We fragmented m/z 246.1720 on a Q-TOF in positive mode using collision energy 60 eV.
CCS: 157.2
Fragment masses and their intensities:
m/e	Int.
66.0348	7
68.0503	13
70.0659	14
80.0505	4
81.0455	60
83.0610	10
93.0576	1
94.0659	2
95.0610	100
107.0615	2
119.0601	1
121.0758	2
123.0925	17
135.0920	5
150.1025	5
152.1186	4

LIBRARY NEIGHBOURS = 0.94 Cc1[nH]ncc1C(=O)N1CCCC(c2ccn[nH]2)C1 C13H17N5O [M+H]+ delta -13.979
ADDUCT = [M+H]+
FORMULA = C13H19N5
FRAGMENTS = 123.0925 C7H11N2+; 95.0610 C5H7N2+; 81.0455 C4H5N2+
SMILES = Cc1n[nH]cc1CN1CCCC(c2ccn[nH]2)C1
NAME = 1-[(3-methyl-1H-pyrazol-4-yl)methyl]-3-(1H-pyrazol-5-yl)piperidine
